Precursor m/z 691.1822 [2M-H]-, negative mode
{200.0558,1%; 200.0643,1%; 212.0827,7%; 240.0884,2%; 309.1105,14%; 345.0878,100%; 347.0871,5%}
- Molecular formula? C15H15ClN6O2
- Calculated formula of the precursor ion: C30H29Cl2N12O4-
- Exercise: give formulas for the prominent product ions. 309.1105 C15H13N6O2-
- What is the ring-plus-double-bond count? 11
- What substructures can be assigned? amide, benzene ring, aryl chloride
- Proposed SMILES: Cc1noc(Cl)c1CCC(=O)Nc1cccc(Cc2nn[nH]n2)c1
- Name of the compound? 3-(5-chloro-3-methyl-1,2-oxazol-4-yl)-N-{3-[(2H-1,2,3,4-tetrazol-5-yl)methyl]phenyl}propanamide
- Instrument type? Bruker timsTOF Pro 2
- Energy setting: 40 eV
- CCS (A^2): 248.6
